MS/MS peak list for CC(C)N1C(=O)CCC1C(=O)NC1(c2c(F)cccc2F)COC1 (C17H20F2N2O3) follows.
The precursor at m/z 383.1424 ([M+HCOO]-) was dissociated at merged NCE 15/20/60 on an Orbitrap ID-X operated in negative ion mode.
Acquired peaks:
44.998 ... 16
137.040 ... 100
149.071 ... 39 "C8H9N2O-"
165.035 ... 89
287.120 ... 73 "C16H16FN2O2-"
297.124 ... 19 "C17H17N2O3-"
317.130 ... 64 "C17H18FN2O3-"
337.137 ... 34 "C17H19F2N2O3-"
